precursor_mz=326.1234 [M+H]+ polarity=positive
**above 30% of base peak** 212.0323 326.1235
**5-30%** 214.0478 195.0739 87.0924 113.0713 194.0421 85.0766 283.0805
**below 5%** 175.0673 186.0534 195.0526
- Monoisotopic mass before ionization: 325.1150
- Which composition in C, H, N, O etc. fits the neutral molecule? C14H14F3N5O
- Exercise: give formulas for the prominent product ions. 283.0805 C12H10F3N4O+; 113.0713 C5H9N2O+; 87.0924 C4H11N2+; 85.0766 C4H9N2+
- Enter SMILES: O=C(c1nnn(-c2ccccc2)c1C(F)(F)F)N1CCNCC1
- Instrument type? Bruker timsTOF Pro 2
- Which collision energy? 20 eV
- CCS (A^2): 174.8
